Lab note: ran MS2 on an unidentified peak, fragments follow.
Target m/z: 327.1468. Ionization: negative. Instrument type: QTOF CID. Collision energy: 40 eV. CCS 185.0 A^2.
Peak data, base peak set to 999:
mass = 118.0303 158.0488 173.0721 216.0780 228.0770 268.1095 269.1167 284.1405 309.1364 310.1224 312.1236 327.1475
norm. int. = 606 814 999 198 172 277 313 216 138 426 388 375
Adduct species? [M-H]-. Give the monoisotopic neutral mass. 328.1535. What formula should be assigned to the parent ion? C17H19N4O3-. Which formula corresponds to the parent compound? C17H20N4O3. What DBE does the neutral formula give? 10. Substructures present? amide; methoxy; benzene ring; piperidine; pyrazole. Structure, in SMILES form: COc1cccc(-c2cc(C(=O)N3CCC(C(N)=O)CC3)[nH]n2)c1.
